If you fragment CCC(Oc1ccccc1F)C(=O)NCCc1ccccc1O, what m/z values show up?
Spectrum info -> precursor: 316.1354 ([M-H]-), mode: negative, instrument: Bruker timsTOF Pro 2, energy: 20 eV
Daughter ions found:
316.136/38 <C18H19FNO3->; 296.129/3 <C18H18NO3->; 230.099/27; 210.093/8 <C11H13FNO2->; 196.078/81 <C10H11FNO2->; 176.072/100 <C10H10NO2->; 148.077/2 <C9H10NO->; 119.051/8 <C8H7O->; 118.030/5; 111.026/19 <C6H4FO->; 110.041/16; 108.046/2 <C6H6NO->
CCS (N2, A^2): 173.9
